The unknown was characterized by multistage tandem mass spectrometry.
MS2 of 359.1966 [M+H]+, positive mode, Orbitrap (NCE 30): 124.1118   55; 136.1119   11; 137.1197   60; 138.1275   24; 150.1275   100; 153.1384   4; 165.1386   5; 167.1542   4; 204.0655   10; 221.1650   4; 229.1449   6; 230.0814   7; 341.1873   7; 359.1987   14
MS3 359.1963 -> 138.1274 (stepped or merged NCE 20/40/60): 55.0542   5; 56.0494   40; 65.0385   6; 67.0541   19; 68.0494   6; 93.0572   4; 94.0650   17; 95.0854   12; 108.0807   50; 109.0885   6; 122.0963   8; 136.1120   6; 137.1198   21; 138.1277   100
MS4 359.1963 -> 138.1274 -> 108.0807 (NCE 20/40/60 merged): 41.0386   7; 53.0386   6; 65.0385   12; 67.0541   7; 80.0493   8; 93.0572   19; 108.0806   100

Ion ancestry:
C20H27N2O4+ -(C11H11NO4)-> C9H16N+ -(C2H6)-> C7H10N+
FORMULA: C20H26N2O4
SMILES: C1CC2CN(C3CN(C(=O)C(C)Oc4ccc5c(c4)OCO5)C3)CC2C1
